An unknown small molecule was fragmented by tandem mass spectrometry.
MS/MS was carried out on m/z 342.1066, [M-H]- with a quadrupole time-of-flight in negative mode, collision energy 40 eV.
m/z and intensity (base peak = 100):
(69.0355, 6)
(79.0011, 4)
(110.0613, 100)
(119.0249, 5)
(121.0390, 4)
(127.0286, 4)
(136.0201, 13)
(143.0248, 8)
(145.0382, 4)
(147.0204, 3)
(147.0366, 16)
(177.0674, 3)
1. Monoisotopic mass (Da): 343.1144
2. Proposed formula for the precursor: C15H15F3N3O3-
3. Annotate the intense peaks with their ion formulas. 143.0248 C8H3N2O-; 136.0201 C7H3FNO-; 119.0249 C6H3N2O-; 110.0613 C6H8NO-; 79.0011 C2HF2O-
4. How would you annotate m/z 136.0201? C7H3FNO-
5. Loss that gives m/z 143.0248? C7H12F3NO2
6. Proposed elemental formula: C15H16F3N3O3
7. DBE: 8
8. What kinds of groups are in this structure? amide; pyridine; trifluoromethyl
9. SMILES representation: CCc1nc(C)c(C(=O)NCc2cccnc2OCC(F)(F)F)o1
